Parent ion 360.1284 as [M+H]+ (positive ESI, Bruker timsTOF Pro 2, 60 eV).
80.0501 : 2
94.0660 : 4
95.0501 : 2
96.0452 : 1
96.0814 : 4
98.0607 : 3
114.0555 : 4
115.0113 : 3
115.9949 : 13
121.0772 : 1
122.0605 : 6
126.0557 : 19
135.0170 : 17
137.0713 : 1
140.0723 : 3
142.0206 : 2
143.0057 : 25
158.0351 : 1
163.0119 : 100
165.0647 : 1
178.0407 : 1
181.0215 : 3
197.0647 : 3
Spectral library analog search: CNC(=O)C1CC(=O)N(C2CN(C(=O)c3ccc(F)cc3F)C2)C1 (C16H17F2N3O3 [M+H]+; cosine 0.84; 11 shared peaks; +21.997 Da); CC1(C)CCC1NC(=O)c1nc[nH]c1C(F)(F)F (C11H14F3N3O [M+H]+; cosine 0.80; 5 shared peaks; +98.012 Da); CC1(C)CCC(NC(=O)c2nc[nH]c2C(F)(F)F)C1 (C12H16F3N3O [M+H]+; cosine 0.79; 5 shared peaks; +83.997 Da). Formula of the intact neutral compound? C14H16F3N5O3. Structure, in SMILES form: c1(C(=O)N2CC(N3CC(C(=O)NC)CC3=O)C2)nc[nH]c1C(F)(F)F.
